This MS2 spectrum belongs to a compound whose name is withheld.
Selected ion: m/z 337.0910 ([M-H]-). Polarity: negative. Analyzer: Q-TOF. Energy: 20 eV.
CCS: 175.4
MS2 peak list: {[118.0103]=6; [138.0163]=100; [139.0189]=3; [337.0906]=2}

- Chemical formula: C18H12F2N4O
- Chemical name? 4-cyano-2,6-difluoro-N-[1-(2-methylphenyl)-1H-pyrazol-5-yl]benzamide
- Give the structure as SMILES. Cc1ccccc1-n1nccc1NC(=O)c1c(F)cc(C#N)cc1F
